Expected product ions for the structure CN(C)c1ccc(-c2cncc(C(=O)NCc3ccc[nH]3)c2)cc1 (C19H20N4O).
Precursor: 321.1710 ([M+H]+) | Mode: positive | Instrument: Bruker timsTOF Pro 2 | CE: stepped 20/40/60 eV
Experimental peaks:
- over 30%: 321.171, 242.129, 227.105, 226.098
- 5 to 30%: 199.123, 184.098, 183.092, 95.061
CCS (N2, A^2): 189.4
